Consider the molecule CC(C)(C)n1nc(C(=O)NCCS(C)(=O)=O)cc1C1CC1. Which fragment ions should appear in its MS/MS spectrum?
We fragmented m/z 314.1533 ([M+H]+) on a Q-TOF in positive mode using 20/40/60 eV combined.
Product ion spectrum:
{"peak_mz": [77.0389, 78.9851, 107.0163, 135.0556, 240.0806, 258.0916, 260.0888, 314.1542],
 "rel": [204, 24, 34, 1000, 103, 784, 46, 32],
 "assignment": ["", "CH3O2S+", "C3H7O2S+", "C7H7N2O+", "C10H14N3O2S+", "C10H16N3O3S+", "", "C14H24N3O3S+"]}
Ion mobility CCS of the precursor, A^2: 174.2
